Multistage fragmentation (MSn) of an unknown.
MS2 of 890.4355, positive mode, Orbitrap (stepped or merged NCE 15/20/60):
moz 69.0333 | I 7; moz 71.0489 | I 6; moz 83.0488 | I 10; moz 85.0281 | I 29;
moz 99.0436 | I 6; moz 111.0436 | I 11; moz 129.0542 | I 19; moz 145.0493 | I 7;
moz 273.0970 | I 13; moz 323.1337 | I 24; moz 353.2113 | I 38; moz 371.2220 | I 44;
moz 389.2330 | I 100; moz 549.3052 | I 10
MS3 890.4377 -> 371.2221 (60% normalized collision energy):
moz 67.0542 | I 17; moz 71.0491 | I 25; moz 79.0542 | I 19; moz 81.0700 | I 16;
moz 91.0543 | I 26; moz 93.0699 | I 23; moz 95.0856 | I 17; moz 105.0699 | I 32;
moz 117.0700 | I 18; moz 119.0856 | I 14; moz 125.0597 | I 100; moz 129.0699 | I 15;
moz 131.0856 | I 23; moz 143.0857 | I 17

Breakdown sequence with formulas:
C42H68NO19+ -(C19H37NO15)-> C23H31O4+
adduct: [M+NH4]+
formula: C42H64O19
class: Lipids and lipid-like molecules > Steroids and steroid derivatives > Steroid lactones
np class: Terpenoids / Steroids / Cardenolides
name: Thevetin A
smiles: C1CC2(C=O)C(CCC3C2CCC2(C)C(C4=CC(=O)OC4)CCC32O)CC1OC1OC(C)C(OC2OC(COC3OC(CO)C(O)C(O)C3O)C(O)C(O)C2O)C(OC)C1O
